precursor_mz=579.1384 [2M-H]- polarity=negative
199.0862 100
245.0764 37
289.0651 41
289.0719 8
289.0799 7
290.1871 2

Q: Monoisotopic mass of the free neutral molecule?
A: 290.0725
Q: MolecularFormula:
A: C14H14N2O3S
Q: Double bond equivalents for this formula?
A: 9
Q: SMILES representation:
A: O=C(NC1(C(=O)O)CCSC1)c1ccc2cc[nH]c2c1
Q: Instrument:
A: Bruker timsTOF Pro 2
Q: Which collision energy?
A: 40 eV
Q: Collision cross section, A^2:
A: 244.6
